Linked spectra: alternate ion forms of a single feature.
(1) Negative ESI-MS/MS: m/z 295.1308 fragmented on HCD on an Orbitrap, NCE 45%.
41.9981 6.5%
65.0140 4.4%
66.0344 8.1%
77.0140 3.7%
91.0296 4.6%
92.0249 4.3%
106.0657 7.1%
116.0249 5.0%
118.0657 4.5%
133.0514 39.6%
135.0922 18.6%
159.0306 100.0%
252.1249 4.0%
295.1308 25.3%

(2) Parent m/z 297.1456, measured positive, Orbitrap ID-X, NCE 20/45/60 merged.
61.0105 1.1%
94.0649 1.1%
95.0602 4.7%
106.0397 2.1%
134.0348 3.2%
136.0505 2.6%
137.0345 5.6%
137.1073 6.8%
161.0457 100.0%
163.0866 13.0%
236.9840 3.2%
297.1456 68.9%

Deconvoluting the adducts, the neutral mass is 296.1381 from 295.1308 as [M-H]-; 296.1383 from 297.1456 as [M+H]+.
Neutral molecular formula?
C15H16N6O
What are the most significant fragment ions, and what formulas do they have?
from the [M+H]+ precursor, 163.0866 C9H11N2O+, 161.0457 C7H5N4O+, 137.1073 C8H13N2+, 134.0348 C6H4N3O+, 95.0602 C5H7N2+
Output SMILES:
n12cc(NC(=O)c3c4c(nn3C)CCCC4)ccc1ncn2
